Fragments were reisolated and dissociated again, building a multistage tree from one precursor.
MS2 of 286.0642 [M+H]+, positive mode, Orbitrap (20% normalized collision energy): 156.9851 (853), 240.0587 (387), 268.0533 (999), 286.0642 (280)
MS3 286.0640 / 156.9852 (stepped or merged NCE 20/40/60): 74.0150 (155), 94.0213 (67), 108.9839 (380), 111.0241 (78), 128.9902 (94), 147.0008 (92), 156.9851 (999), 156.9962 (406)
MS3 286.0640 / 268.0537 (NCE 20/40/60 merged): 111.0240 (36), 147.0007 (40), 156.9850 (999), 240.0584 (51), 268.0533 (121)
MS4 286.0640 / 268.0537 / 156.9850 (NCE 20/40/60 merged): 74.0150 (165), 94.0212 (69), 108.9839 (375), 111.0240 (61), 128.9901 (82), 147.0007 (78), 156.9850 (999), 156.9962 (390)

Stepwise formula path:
C13H14ClFNO3+, minus C6H11NO2 gives C7H3ClFO+
C13H14ClFNO3+, minus H2O gives C13H12ClFNO2+, minus C6H9NO gives C7H3ClFO+
1. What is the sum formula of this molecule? C13H13ClFNO3
2. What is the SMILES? O=C(O)C1CCCN(C(=O)c2cc(Cl)ccc2F)C1
